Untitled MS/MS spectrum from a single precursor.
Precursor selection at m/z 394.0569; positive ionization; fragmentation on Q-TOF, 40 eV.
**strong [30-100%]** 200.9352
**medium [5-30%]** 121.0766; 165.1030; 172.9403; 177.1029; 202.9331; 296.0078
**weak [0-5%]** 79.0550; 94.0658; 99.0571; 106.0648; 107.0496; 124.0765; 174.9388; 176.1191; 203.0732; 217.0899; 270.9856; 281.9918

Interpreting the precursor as [M+H]+ gives M = 394.0569 - 1.0073, i.e. 393.0496 Da.
Elemental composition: C17H17BrFN3O2, +2.1 ppm, RDBE 10.
Assign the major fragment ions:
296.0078 C13H12BrFNO+, loss of C4H6N2O
217.0899 C13H12FNO+, loss of C4H6BrN2O
200.9352 C7H3BrFO+, loss of C10H15N3O
172.9403 C6H3BrF+, loss of C11H15N3O2
Pieces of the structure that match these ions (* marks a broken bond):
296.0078 *C12CCC1CCN2C(=O)c1cc(F)cc(Br)c1
217.0899 *c1cc(F)cc(C(=O)N2CCC3CCC32*)c1
200.9352 *C(=O)c1cc(F)cc(Br)c1
172.9403 *c1cc(F)cc(Br)c1
Our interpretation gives rac-(1R,5R)-2-(3-bromo-5-fluorobenzoyl)-1-(5-ethyl-1,3,4-oxadiazol-2-yl)-2-azabicyclo[3.2.0]heptane (C17H17BrFN3O2): CCc1nnc(C23CCC2CCN3C(=O)c2cc(F)cc(Br)c2)o1
